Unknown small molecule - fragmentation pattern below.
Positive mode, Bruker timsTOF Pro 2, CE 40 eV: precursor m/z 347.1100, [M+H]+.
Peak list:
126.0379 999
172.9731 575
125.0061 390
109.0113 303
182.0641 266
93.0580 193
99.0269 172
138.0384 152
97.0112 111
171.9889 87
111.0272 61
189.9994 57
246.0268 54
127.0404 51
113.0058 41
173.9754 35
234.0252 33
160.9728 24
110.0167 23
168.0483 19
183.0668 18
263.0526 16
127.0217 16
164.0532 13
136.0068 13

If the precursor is [M+H]+, then M = 347.1100 - 1.0073 = 346.1027 Da.
Considering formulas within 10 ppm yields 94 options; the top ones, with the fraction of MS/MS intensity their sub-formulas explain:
C12H16F2N6O2S +1.1 ppm, 99%
C14H22N2O4S2 +1.8 ppm, 99%
C11H18ClF3N4O3 +2.2 ppm, 99%
Tied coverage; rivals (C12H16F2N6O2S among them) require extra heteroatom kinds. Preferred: C14H22N2O4S2, +1.8 ppm, RDBE 5.
My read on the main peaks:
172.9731 C6H5O2S2+, loss of C8H18N2O2
171.9889 C6H6NOS2+, loss of C8H17NO3
138.0384 C7H8NS+, loss of C7H15NO4S
126.0379 C6H8NS+, loss of C8H15NO4S
109.0113 C6H5S+, loss of C8H18N2O4S
99.0269 C5H7S+, loss of C9H16N2O4S
97.0112 C5H5S+, loss of C9H18N2O4S
Structure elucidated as CC(=O)NCCc1ccc(S(=O)(=O)N2CC(OC(C)C)C2)s1; its formula is C14H22N2O4S2.
